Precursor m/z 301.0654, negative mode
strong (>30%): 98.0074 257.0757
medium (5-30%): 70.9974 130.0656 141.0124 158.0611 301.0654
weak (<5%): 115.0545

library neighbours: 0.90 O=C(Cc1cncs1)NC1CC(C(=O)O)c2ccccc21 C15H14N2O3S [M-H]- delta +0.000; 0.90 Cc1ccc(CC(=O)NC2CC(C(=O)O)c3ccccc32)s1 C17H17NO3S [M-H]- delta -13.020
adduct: [M-H]-
candidate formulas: C15H14N2O3S (+0.5 ppm), C16H7FN6 (+3.5 ppm), C8H11FN8O2S (+5.6 ppm), C14H17Cl2FN2 (-8.6 ppm), C17H12F2O3 (-9.2 ppm); 60 CHNOPSFCl formulas within 10 ppm
formula: C15H14N2O3S
precursor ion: C15H13N2O3S-
fragments: 257.0757 C14H13N2OS-; 158.0611 C10H8NO-; 141.0124 C5H5N2OS-; 130.0656 C9H8N-; 98.0074 C4H4NS-
neutral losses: CO2 (carbon dioxide) to 257.0757
rdbe: 10
name: 3-(4-methyl-1,3-thiazole-5-amido)-2,3-dihydro-1H-indene-1-carboxylic acid
smiles: Cc1ncsc1C(=O)NC1CC(C(=O)O)c2ccccc21
instrument: Bruker timsTOF Pro 2
collision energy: 20 eV
ccs: 168.9
